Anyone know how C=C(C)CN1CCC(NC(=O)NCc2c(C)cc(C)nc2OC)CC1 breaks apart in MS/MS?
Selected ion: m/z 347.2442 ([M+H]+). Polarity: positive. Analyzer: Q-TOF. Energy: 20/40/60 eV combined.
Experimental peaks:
120.0818 = 287 (C8H10N+)
125.0719 = 85 (C6H9N2O+)
138.0925 = 185 (C8H12NO+)
138.1287 = 353 (C9H16N+)
150.0923 = 522 (C9H12NO+)
155.1553 = 179 (C9H19N2+)
181.1347 = 751 (C10H17N2O+)
347.2454 = 999 (C19H31N4O2+)
Ion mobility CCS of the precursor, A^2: 186.7
